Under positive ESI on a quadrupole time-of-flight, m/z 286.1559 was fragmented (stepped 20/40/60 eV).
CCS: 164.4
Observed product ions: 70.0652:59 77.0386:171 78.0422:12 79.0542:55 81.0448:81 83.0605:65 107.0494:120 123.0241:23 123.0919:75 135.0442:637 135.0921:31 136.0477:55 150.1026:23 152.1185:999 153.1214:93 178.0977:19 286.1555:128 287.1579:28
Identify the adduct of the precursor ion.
[M+H]+
Neutral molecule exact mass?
285.1477
Report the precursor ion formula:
C16H20N3O2+
Key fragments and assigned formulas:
152.1185 C8H14N3+, 135.0442 C8H7O2+, 107.0494 C7H7O+, 81.0448 C4H5N2+, 77.0386 C6H5+
Can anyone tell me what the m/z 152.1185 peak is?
C8H14N3+
Precursor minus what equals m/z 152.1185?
C8H6O2
Characteristic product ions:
77.0386 = phenyl
Formula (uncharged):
C16H19N3O2
What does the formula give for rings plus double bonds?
9
Anyone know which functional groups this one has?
amide, phenol, benzene ring, piperidine, pyrazole
Assigned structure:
Cc1ccc(C(=O)N2CCCC(c3ccn[nH]3)C2)c(O)c1
